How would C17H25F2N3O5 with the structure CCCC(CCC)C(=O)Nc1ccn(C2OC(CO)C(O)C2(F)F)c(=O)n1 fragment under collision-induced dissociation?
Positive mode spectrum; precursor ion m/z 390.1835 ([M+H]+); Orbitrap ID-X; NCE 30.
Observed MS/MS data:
major [over 30%]: 57.070,112.050,264.080. moderate [5 to 30%]: 238.156. minor [up to 5%]: 99.117.
